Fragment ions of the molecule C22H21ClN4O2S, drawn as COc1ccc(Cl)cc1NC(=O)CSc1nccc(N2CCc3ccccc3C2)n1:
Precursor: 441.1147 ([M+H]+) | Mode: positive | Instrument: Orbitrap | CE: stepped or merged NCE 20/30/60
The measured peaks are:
83.0604:3;117.0699:4 [C9H9+];125.0168:8 [C5H5N2S+];130.0652:2 [C9H8N+];132.0808:3 [C9H10N+];144.0808:3;169.0887:14;197.1072:7;198.1151:4;210.1027:3 [C13H12N3+];256.0902:33 [C14H14N3S+];284.0853:100 [C15H14N3OS+];441.1141:15 [C22H22ClN4O2S+]
